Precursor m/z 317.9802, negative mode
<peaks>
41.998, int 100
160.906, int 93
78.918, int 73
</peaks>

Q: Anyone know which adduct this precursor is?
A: [M-H]-
Q: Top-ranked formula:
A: C11H14BrNO3S
Q: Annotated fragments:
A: 41.998 CNO-
Q: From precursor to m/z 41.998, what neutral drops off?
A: C10H13BrO2S
Q: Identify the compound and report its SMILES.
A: s1cc(Br)cc1C(=O)NCC1(O)CCOCC1
Q: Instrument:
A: Orbitrap ID-X
Q: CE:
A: NCE 60
